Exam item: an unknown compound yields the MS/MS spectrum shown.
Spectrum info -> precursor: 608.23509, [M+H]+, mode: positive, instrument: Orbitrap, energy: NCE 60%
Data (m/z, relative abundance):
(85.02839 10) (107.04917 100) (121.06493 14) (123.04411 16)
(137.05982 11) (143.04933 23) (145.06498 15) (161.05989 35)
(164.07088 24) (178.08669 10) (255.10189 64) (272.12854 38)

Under [M+H]+, neutral M equals 608.23509 - 1.0073 = 607.2278 Da.
Taking C29H37NO13 from the 318 candidates at 5 ppm (+2.2 ppm error, RDBE 12).
The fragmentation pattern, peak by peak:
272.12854 C16H18NO3+, loss of C13H20O10
255.10189 C16H15O3+, loss of C13H23NO10
164.07088 C9H10NO2+, loss of C20H28O11
161.05989 C10H9O2+, loss of C19H29NO11
145.06498 C10H9O+, loss of C19H29NO12
143.04933 C10H7O+, loss of C19H31NO12
123.04411 C7H7O2+, loss of C22H31NO11
121.06493 C8H9O+, loss of C21H29NO12
107.04917 C7H7O+, loss of C22H31NO12; hydroxybenzyl
Assign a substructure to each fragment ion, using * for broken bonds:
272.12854 *Oc1c(O)ccc2c1C(Cc1ccc(O)cc1)N(*)CC2
121.06493 *C(*)Cc1ccc(O)cc1
107.04917 *Cc1ccc(O)cc1
Solution: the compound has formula C29H37NO13 and SMILES CC(=O)N1CCc2ccc(O)c(OC3OC(COC4OCC(O)(CO)C4O)C(O)C(O)C3O)c2C1Cc1ccc(O)cc1.
Chemotaxonomic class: Isoquinolines and derivatives / Benzylisoquinolines
